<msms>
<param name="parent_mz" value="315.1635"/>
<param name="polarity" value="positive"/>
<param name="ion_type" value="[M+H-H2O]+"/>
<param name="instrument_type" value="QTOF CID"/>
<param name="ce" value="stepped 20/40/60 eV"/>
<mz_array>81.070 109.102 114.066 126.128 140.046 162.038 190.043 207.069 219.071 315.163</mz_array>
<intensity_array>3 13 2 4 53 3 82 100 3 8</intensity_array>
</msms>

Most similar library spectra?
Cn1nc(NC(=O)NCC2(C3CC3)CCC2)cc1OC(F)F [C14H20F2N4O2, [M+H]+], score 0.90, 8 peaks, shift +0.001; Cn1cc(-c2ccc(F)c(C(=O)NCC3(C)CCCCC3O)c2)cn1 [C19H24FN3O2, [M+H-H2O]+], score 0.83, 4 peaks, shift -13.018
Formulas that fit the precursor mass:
C14H22F2N4O3 (+2.4 ppm), C14H25FN4O2S (-4.3 ppm), C13H26F2O7 (+6.4 ppm), C12H22ClFN8 (+8.4 ppm), C9H20F4N8O (-8.5 ppm); 37 CHNOPSFCl formulas within 10 ppm
Give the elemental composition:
C14H22F2N4O3
Interpreted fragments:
207.069 C6H9F2N4O2+, 190.043 C6H6F2N3O2+, 140.046 C5H6N3O2+
Determine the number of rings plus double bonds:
5
Give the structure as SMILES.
Cn1nc(NC(=O)NCC2(O)CCCCCC2)cc1OC(F)F
